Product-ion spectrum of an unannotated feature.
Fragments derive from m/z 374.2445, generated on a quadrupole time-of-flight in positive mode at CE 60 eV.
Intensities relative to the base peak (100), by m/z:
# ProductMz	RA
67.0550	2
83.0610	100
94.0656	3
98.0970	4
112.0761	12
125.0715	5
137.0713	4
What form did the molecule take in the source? [M+H]+
What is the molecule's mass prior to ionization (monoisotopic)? 373.2365
Which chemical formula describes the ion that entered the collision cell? C21H32N3O3+
Fragment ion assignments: 137.0713 C7H9N2O+, 125.0715 C6H9N2O+, 112.0761 C6H10NO+, 98.0970 C6H12N+, 83.0610 C4H7N2+
The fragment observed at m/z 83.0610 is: C4H7N2+
Mass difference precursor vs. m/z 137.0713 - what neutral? C14H23NO2
Composition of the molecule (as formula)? C21H31N3O3
Unsaturation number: 8
What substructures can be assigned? ester; lactam; imidazole
Annotation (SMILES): CCCN1C(=O)CCC(C(=O)OCC2CC3CCCC32)C1c1cncn1C
